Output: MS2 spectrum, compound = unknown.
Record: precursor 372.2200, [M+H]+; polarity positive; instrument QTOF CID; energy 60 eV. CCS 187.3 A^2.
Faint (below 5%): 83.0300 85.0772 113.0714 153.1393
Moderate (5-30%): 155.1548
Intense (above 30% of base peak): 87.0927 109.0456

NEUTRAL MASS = 371.2121
PRECURSOR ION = C20H27FN5O+
FRAGMENTS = 155.1548 C9H19N2+, 109.0456 C7H6F+, 87.0927 C4H11N2+
DIAGNOSTIC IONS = 109.0456 = fluorobenzyl
FORMULA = C20H26FN5O
RDBE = 10
GROUPS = tertiary amine; urea; benzene ring; piperazine; pyrazole; aryl fluoride
SMILES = O=C(Nc1ccnn1Cc1ccccc1F)N1CCN(C2CCCC2)CC1
